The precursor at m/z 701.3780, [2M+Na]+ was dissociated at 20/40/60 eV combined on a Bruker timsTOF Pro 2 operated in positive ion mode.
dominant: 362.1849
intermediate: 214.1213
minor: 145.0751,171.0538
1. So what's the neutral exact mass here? 339.1947
2. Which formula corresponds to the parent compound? C20H25N3O2
3. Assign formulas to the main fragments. 362.1849 C20H25N3NaO2+; 214.1213 C12H17NNaO+
4. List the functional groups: alcohol, urea, benzene ring, pyridine
5. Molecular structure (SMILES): Cc1cccnc1CNC(=O)N(CCO)C1CCCc2ccccc21
